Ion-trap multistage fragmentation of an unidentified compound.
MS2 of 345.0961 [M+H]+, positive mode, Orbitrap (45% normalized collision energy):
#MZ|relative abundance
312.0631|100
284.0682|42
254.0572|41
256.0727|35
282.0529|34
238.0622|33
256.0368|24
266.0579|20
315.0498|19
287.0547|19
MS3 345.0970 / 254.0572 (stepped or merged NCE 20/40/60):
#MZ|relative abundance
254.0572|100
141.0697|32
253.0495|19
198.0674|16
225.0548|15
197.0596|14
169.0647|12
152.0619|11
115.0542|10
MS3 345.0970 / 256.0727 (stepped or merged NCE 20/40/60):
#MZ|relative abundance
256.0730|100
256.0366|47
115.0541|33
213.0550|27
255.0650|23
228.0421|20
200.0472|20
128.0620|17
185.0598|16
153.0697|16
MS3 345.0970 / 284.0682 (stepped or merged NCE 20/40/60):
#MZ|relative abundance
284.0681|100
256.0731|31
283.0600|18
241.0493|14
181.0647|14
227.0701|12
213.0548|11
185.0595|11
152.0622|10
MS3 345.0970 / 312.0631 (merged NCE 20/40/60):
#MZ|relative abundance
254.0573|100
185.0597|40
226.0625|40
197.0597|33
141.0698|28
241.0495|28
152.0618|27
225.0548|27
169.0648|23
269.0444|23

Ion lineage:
C18H17O7+, minus C3H7O3 gives C15H10O4+
C18H17O7+, minus C3H5O3 gives C15H12O4+
C18H17O7+, minus C2H5O2 gives C16H12O5+
C18H17O7+, minus CH5O gives C17H12O6+
formula	C18H16O7
name	Obtusin
smiles	COc1cc2c(c(O)c1OC)C(=O)c1c(cc(C)c(O)c1OC)C2=O
main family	Fabaceae
